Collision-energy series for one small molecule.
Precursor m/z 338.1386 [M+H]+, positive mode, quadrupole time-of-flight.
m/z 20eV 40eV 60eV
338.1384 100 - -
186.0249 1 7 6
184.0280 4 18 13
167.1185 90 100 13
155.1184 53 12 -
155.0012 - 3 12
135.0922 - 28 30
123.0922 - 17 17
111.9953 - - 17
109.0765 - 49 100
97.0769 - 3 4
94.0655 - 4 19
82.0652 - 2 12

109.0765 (C6H9N2+) becomes the base peak at high energy, while 338.1384 (C15H21ClN5O2+) holds that role at low energy.
Molecular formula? C15H20ClN5O2. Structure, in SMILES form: COCCn1nc(C)c(CNc2ncc(C(N)=O)cc2Cl)c1C. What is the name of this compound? 5-chloro-6-({[1-(2-methoxyethyl)-3,5-dimethyl-1H-pyrazol-4-yl]methyl}amino)pyridine-3-carboxamide.
